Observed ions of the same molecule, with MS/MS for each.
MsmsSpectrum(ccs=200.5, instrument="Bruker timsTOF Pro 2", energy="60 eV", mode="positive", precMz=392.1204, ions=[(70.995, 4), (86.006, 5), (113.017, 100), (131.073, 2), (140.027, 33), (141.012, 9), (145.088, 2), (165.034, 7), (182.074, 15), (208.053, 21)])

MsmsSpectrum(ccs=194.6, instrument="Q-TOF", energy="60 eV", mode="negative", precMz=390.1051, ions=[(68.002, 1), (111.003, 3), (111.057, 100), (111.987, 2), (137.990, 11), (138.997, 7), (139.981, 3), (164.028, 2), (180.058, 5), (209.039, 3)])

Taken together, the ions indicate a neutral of 391.1131 from 392.1204 as [M+H]+, 391.1124 from 390.1051 as [M-H]-.
FORMULA: C19H22ClN3O2S
FRAGMENTS: from the [M-H]- precursor, 209.039 C9H9N2O2S-; 180.058 C10H11ClN-; 138.997 C5H3N2OS-; 111.003 C4H3N2S-
SMILES: CC(C)C(=O)Nc1nc(CC(=O)N2CC(C)(C)c3c(Cl)cccc32)cs1
NAME: N-{4-[2-(4-chloro-3,3-dimethyl-2,3-dihydro-1H-indol-1-yl)-2-oxoethyl]-1,3-thiazol-2-yl}-2-methylpropanamide
